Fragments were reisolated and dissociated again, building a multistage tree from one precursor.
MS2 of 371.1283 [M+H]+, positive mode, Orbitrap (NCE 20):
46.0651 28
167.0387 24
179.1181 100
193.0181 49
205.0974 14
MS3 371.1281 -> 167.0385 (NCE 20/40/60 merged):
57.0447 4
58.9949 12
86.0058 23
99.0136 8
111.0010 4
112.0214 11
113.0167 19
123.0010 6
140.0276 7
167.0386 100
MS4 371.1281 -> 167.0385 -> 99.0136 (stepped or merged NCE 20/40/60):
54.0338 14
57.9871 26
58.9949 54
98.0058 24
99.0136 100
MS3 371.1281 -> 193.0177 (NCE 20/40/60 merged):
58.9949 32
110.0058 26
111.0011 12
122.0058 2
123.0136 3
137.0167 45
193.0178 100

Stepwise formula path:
C17H19N6O2S+ -(C11H12N2O2)-> C6H7N4S+
C17H19N6O2S+ -(C10H14N2O)-> C7H5N4OS+
FORMULA: C17H18N6O2S
SMILES: CN(C)C(=O)Cc1ccccc1NC(=O)Nc1cn[nH]c1-c1nccs1
NAME: N,N-dimethyl-2-[2-({[3-(1,3-thiazol-2-yl)-1H-pyrazol-4-yl]carbamoyl}amino)phenyl]acetamide
